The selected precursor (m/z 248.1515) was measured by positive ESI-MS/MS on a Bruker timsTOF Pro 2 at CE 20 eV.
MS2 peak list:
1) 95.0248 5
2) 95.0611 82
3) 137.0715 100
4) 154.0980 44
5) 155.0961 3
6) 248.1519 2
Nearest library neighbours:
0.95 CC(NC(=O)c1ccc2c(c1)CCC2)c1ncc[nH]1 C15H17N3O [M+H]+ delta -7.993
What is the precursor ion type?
[M+H]+
What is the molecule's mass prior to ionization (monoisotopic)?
247.1433
Elemental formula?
C12H17N5O
What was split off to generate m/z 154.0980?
C5H6N2
Which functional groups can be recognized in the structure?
amide, pyrazole
Please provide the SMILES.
CC(NC(=O)c1ccn(C(C)C)n1)c1cc[nH]n1
